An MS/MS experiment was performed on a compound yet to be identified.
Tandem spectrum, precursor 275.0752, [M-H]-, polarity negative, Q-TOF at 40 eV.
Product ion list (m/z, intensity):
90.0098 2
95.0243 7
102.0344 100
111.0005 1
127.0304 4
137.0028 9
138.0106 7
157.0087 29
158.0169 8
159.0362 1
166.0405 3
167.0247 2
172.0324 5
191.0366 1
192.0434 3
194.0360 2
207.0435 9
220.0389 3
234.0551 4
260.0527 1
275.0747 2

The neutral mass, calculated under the [M-H]- assumption, is 275.0752 + 1.0073 = 276.0825 Da.
The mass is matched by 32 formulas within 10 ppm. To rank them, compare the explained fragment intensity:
C13H10F2N4O +0.8 ppm, 91%
C6H18FN4O3PS +1.3 ppm, 79%
C10H11F3N4O2 -3.4 ppm, 76%
C8H13FN6O2S +7.3 ppm, 64%
Record: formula C13H10F2N4O; mass accuracy +0.8 ppm; RDBE 10; chosen by fragment support.
Working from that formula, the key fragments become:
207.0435 C12H5N3O-, loss of CH4F2N
172.0324 C6H4F2N3O-, loss of C7H5N
158.0169 C5H2F2N3O-, loss of C8H7N
138.0106 C5HFN3O-, loss of C8H8FN
127.0304 C8H3N2-, loss of C5H6F2N2O
102.0344 C7H4N-, loss of C6H5F2N3O
Conclusion: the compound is Cn1ncc(NC(=O)c2ccc(C#N)cc2)c1C(F)F, formula C13H10F2N4O.
